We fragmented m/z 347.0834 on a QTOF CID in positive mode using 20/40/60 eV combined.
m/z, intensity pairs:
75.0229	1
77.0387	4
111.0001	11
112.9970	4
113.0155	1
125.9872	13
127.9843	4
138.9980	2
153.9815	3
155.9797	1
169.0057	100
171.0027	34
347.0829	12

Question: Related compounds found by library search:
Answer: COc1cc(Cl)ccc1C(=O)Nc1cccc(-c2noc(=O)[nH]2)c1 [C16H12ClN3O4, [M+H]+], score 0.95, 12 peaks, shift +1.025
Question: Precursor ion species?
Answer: [M+H]+
Question: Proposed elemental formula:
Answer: C14H19ClN2O4S
Question: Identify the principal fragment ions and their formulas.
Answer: 169.0057 C8H6ClO2+; 153.9815 C7H3ClO2+; 111.0001 C6H4Cl+; 77.0387 C6H5+
Question: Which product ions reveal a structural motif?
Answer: 77.0387 = phenyl
Question: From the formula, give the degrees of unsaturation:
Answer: 6
Question: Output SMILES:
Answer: COc1cc(Cl)ccc1C(=O)N1CCCC(CS(N)(=O)=O)C1
